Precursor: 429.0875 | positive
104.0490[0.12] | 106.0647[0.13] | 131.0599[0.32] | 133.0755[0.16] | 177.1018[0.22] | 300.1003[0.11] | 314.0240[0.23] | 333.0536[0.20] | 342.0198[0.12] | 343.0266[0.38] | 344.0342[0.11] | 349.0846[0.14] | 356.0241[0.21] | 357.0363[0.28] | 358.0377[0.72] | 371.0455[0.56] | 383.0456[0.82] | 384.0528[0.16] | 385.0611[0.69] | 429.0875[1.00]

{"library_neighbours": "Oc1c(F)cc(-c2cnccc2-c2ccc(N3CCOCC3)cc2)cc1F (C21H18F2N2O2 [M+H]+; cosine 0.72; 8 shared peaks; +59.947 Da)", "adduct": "[M+H]+", "neutral_mass": "428.0807", "formula": "C21H18Cl2N4O2", "fragments": "385.0611 C19H15Cl2N4O+; 383.0456 C19H13Cl2N4O+; 371.0455 C18H13Cl2N4O+; 333.0536 C18H10ClN4O+; 314.0240 C16H10Cl2N3+", "rdbe": "14", "smiles": "Cn1c(=O)c(-c2nc3ccc(N4CCOCC4)cc3[nH]2)c(Cl)c2cc(Cl)ccc21", "instrument": "Orbitrap ID-X", "collision_energy": "NCE 60"}
